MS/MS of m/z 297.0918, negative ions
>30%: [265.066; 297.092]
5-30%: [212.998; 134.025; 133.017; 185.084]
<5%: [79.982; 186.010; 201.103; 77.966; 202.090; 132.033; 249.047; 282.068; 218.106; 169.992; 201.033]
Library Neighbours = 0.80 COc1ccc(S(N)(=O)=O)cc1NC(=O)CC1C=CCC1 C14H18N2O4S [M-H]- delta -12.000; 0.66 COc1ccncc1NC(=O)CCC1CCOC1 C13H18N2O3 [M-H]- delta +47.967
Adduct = [M-H]-
Neutral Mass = 298.0987
Formula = C13H18N2O4S
Fragments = 265.066 C12H13N2O3S-; 212.998 C7H5N2O4S-; 186.010 C6H6N2O3S-; 79.982 H2NO2S-
Smiles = O=S(N)(=O)c1ccc(OC)c(NC(=O)C2CCCC2)c1
Instrument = Bruker timsTOF Pro 2
Collision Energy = stepped 20/40/60 eV
Ccs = 171.1
